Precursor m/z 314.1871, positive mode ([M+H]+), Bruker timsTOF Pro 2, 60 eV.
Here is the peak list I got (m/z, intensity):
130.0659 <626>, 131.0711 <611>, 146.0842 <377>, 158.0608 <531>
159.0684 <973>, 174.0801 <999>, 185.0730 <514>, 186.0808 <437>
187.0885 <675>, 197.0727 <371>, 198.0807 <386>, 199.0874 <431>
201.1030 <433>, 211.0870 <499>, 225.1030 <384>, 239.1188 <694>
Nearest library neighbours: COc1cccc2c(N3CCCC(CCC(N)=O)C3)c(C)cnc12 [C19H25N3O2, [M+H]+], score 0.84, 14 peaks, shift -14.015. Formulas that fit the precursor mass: C18H23N3O2 (+2.5 ppm), C16H28NO3P (-2.7 ppm), C13H21F2N7 (-9.0 ppm); 25 CHNOPSFCl formulas within 10 ppm. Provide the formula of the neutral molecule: C18H23N3O2. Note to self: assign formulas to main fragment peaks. 239.1188 C15H15N2O+, 174.0801 C10H10N2O+, 159.0684 C10H9NO+. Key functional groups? amide, methoxy, benzene ring, pyridine, piperidine. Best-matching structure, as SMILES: COc1cccc2c(N3CCCC(CC(N)=O)C3)c(C)cnc12.
